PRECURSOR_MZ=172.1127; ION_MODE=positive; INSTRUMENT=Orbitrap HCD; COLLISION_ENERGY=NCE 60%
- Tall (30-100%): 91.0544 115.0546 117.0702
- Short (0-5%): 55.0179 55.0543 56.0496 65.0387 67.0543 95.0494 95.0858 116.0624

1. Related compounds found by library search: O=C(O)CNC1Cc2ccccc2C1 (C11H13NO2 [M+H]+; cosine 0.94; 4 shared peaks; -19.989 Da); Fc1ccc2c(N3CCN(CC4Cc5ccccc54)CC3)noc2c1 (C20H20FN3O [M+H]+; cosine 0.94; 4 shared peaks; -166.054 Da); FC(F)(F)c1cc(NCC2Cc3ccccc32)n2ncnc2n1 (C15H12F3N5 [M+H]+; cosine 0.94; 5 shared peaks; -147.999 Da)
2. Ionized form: [M+H]+
3. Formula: C12H13N
4. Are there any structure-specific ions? 91.0544 = benzyl/tropylium
5. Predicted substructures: secondary amine, benzene ring, alkyne
6. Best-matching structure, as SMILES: C#CCNC1CCc2ccccc21
7. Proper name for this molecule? rasagiline
